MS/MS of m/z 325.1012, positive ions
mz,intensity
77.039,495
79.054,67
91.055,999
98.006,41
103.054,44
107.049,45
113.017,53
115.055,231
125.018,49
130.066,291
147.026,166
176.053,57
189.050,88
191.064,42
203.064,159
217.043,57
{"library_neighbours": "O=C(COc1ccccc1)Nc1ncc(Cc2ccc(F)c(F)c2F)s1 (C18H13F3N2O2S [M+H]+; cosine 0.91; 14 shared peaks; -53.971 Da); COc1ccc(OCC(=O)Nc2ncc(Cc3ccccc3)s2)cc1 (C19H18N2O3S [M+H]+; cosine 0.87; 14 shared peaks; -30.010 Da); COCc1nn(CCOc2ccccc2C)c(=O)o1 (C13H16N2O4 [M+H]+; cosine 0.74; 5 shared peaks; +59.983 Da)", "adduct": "[M+H]+", "neutral_mass": "324.0932", "formula": "C18H16N2O2S", "fragments": "203.064 C11H11N2S+, 189.050 C10H9N2S+, 91.055 C7H7+, 79.054 C6H7+, 77.039 C6H5+", "smiles": "c1ccccc1OCC(=O)Nc1ncc(Cc2ccccc2)s1", "name": "N-(5-benzyl-1,3-thiazol-2-yl)-2-phenoxyacetamide", "instrument": "Bruker timsTOF Pro 2", "collision_energy": "60 eV", "ccs": "181.1"}
